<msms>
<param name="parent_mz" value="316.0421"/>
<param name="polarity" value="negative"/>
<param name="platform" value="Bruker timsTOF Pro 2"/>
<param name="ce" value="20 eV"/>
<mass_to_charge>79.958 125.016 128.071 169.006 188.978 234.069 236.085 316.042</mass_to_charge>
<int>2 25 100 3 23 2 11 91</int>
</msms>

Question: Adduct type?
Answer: [M-H]-
Question: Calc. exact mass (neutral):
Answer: 317.0489
Question: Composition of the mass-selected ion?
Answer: C13H15ClNO4S-
Question: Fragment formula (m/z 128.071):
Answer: C6H10NO2-
Question: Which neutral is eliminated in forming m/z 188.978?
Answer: C6H9NO2
Question: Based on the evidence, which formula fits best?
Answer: C13H16ClNO4S
Question: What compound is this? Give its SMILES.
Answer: CC1CCC(C(=O)O)N1S(=O)(=O)Cc1ccccc1Cl
